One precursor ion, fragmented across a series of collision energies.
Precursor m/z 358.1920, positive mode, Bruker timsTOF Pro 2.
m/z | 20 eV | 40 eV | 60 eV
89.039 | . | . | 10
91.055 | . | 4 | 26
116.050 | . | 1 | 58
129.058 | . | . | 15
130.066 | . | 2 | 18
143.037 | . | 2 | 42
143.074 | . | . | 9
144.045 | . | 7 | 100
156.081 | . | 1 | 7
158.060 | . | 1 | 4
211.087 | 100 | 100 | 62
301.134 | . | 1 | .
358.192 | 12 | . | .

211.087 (C13H11N2O+) rules the low-energy spectrum, and 144.045 (C9H6NO+) rules the high-energy one.
Give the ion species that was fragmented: [M+H]+
What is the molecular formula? C23H23N3O
Name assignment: N-benzyl-1-(3-cyanopropyl)-N-cyclopropyl-1H-indole-3-carboxamide
In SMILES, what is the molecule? N#CCCCn1cc(C(=O)N(Cc2ccccc2)C2CC2)c2ccccc21
